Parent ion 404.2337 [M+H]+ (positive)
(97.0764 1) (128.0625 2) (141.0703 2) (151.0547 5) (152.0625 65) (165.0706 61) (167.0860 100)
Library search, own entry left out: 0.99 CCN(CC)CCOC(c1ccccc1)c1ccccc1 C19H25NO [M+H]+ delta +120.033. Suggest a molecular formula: C25H29N3O2. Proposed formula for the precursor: C25H30N3O2+. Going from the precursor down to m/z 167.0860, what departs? C12H19N3O2. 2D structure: C1CN(C(c2ccccc2)c2ccccc2)CCN1CC(=O)NC(C)c1ccco1. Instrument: Bruker timsTOF Pro 2. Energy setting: 60 eV. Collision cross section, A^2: 199.0.
